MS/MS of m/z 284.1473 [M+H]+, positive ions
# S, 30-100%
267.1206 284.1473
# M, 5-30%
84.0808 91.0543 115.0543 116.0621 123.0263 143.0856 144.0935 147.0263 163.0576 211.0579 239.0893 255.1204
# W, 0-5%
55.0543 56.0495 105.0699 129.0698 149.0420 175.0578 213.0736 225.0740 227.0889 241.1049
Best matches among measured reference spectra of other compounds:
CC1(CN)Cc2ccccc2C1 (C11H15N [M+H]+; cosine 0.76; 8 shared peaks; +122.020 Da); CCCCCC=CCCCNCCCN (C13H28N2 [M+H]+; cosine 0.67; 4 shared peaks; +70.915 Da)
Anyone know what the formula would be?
C18H21NS
Product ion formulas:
267.1206 C18H19S+; 255.1204 C17H19S+; 239.0893 C16H15S+; 147.0263 C9H7S+; 84.0808 C5H10N+
What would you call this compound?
Tedatioxetine
Annotation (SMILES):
Cc1ccc(Sc2ccccc2C2CCNCC2)cc1
Instrument:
Orbitrap ID-X
Which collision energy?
NCE 30%
